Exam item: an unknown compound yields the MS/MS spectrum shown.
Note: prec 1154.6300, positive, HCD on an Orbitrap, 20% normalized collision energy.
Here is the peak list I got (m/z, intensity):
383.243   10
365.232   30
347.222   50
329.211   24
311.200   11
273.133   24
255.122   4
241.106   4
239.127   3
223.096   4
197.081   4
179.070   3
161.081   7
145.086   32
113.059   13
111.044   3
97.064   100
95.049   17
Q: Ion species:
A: [M+NH4]+
Q: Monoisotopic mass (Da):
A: 1136.5979
Q: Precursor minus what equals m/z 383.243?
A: C34H61NO18
Q: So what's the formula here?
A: C55H92O24
Q: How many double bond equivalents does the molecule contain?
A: 10
Q: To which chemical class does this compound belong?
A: Steroids and steroid derivatives / Steroidal glycosides
Q: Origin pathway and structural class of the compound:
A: Terpenoids; Steroids
Q: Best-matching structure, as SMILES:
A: COC1CC(OC2CCC3(C)C(=CCC4(O)C3C(O)C(O)C3(C)C(C(C)O)CCC43O)C2)OC(C)C1OC1CC(OC)C(OC2CC(OC)C(OC3OC(C)C(OC4OC(CO)C(O)C(O)C4O)C(OC)C3O)C(C)O2)C(C)O1
